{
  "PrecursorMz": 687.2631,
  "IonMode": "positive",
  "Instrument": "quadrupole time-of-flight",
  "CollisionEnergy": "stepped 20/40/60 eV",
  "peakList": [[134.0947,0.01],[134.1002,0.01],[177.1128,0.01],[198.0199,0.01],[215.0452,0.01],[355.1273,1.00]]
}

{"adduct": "[2M+Na]+", "formula": "C17H20N2O5", "fragments": "355.1273 C17H20N2NaO5+", "smiles": "OC(=O)C1(NC(=O)c2ccc3c(c2)NC(=O)CO3)CCC(C)CC1"}
